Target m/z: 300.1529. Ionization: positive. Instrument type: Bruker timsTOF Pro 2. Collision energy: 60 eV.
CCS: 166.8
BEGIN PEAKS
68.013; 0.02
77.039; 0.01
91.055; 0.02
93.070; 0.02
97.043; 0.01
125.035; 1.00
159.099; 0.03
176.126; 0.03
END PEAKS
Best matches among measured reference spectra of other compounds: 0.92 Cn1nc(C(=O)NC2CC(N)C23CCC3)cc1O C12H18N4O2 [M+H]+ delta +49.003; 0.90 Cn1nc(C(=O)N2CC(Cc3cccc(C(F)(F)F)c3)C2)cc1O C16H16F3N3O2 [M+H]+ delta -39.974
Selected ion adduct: [M+H]+
Candidate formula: C14H19F2N3O2
What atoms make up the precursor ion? C14H20F2N3O2+
Which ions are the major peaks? 176.126 C9H16F2N+; 125.035 C5H5N2O2+
Structure, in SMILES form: Cn1nc(C(=O)N2C3CCC2CC(CC(F)F)C3)cc1O
